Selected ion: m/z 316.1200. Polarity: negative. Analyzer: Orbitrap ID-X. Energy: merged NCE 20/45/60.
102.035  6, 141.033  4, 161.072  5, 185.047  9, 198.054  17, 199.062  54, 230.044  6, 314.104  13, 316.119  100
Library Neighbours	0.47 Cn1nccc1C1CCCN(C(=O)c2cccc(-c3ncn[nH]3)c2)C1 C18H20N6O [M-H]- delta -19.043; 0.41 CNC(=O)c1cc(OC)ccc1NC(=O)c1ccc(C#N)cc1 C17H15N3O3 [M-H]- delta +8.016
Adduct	[M-H]-
Formula	C18H15N5O
Precursor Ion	C18H14N5O-
Fragments	199.062 C10H7N4O-, 198.054 C10H6N4O-, 185.047 C9H5N4O-, 141.033 C8H3N3-, 102.035 C7H4N-
Groups	lactam, tertiary amine, benzene ring, pyrimidine
Smiles	O=C1NNc2nc(CN3Cc4ccccc4C3)nc3cccc1c23
